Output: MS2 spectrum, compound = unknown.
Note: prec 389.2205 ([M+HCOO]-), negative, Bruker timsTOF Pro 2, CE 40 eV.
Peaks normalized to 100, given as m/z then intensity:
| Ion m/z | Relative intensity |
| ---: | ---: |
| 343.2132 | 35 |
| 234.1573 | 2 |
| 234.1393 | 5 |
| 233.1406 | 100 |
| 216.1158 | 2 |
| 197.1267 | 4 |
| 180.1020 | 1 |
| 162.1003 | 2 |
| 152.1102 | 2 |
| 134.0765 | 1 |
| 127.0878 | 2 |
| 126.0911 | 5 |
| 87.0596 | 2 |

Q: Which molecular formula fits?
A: C19H28N4O2
Q: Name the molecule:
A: 2-(cyclohexylformamido)-N-[1-(pyridin-2-yl)pyrrolidin-3-yl]propanamide
Q: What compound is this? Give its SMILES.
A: CC(NC(=O)C1CCCCC1)C(=O)NC1CCN(c2ccccn2)C1
